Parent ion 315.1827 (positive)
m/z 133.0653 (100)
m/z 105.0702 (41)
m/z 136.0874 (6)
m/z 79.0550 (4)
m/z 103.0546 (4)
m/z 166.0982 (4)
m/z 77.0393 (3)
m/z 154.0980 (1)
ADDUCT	[M+H]+
FORMULA	C17H22N4O2
FRAGMENTS	166.0982 C8H12N3O+, 136.0874 C7H10N3+, 133.0653 C9H9O+, 105.0702 C8H9+, 103.0546 C8H7+
DIAGNOSTIC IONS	77.0393 = phenyl
GROUPS	amide; benzene ring
SMILES	Cc1ccc(C(=O)NCC2CCOC2c2nnc(C)[nH]2)c(C)c1
INSTRUMENT	Bruker timsTOF Pro 2
COLLISION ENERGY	40 eV
CCS	177.6
